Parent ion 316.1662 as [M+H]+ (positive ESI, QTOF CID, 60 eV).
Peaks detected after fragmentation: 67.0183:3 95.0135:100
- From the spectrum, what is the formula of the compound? C17H21N3O3
- Groups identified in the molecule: amide, piperidine, furan
- Annotated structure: CC(c1noc(C2CCN(C(=O)c3ccoc3)CC2)n1)C1CC1
